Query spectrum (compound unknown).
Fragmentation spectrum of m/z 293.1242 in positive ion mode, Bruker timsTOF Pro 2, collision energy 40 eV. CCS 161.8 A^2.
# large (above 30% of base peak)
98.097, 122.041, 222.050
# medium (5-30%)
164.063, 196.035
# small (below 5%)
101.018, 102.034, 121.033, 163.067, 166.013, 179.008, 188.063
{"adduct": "[M+H]+", "neutral_mass": "292.1158", "neutral_losses": "C4H9N (pyrrolidine) to 222.050", "formula": "C14H17FN4S", "groups": "tertiary amine, thioether, benzene ring, pyrrolidine, aryl fluoride", "smiles": "S(CCN1CCCC1)c1nnc(-c2ccccc2F)[nH]1"}
